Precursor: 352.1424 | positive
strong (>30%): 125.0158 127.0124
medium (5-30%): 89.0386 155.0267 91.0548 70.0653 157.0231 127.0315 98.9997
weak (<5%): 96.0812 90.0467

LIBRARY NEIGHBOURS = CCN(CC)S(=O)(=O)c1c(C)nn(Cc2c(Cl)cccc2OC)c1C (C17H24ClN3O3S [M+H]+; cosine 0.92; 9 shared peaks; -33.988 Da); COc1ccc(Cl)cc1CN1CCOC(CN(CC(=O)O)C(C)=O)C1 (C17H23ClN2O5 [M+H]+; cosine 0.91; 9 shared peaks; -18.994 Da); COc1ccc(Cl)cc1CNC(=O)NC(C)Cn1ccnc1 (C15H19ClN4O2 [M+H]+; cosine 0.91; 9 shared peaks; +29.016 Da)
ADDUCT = [M+H]+
CANDIDATE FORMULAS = C17H22ClN3O3 (+0.4 ppm), C12H25ClF3N3OS (-2.2 ppm), C11H23F2NO9 (+2.9 ppm), C23H17N3O (-5.8 ppm); 64 CHNOPSFCl formulas within 10 ppm
FORMULA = C17H22ClN3O3
RDBE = 8
SMILES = COc1cccc(Cl)c1CNC(=O)C1CC(=O)N(C2CN(C)C2)C1
INSTRUMENT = Bruker timsTOF Pro 2
COLLISION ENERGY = 60 eV
CCS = 184.4
